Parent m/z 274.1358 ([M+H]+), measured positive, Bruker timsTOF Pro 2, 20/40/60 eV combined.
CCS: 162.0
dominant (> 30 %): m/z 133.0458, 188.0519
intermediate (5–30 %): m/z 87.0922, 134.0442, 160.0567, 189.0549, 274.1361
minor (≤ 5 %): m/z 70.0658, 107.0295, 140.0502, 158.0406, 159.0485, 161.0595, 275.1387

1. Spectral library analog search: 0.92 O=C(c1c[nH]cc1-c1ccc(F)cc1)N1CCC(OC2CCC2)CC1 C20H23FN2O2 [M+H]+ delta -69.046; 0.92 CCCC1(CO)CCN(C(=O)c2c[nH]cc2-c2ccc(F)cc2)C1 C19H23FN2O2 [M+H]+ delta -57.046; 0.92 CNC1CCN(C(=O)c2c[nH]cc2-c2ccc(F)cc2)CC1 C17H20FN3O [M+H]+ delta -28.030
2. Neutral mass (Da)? 273.1277
3. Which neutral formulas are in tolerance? C15H16FN3O (+2.9 ppm), C15H19N3S (-5.3 ppm), C8H13F2N9 (+8.5 ppm), C10H19N5O2S (+9.4 ppm); 16 CHNOPSFCl formulas within 10 ppm
4. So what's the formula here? C15H16FN3O
5. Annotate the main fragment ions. 188.0519 C11H7FNO+, 160.0567 C10H7FN+, 87.0922 C4H11N2+
6. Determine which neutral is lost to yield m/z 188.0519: C4H10N2
7. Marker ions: 70.0658 = pyrrolinium (proline/pyrrolidine immonium)
8. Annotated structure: NC1CCN(C(=O)c2c[nH]cc2-c2ccc(F)cc2)C1
